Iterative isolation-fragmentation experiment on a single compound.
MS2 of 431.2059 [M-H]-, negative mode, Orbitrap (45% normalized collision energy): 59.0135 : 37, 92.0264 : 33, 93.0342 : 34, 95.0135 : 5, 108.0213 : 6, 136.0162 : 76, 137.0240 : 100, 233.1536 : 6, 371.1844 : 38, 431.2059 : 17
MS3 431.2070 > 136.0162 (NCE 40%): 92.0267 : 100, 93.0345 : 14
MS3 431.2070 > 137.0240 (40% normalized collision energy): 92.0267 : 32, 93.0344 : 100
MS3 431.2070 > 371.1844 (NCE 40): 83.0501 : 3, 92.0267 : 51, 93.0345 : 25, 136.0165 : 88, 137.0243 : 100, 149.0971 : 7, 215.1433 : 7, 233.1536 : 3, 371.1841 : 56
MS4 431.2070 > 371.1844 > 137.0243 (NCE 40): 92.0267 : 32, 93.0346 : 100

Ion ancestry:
C24H31O7- -(C17H27O4)-> C7H4O3-
C24H31O7- -(C17H26O4)-> C7H5O3-
C24H31O7- -(C2H4O2)-> C22H27O5- -(C15H22O2)-> C7H5O3-
Question: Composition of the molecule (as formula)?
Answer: C24H32O7
Question: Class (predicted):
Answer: Benzoic acids and derivatives
Question: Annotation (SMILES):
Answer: CC(=O)OC1CC(O)(C(C)C)C2C(OC(=O)c3ccc(O)cc3)CC3(C)OC3CC12C
